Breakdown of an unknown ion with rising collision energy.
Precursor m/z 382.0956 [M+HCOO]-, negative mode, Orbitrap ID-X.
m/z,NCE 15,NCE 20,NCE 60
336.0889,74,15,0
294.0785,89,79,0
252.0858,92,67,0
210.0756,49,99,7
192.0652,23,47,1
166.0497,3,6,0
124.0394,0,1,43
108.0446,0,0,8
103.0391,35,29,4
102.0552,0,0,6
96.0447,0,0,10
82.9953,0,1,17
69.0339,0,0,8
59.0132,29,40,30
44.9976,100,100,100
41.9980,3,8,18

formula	C16H19NO5S
smiles	CC(=O)OC(C)(C)C(=O)NCC(O)(c1ccco1)c1cccs1
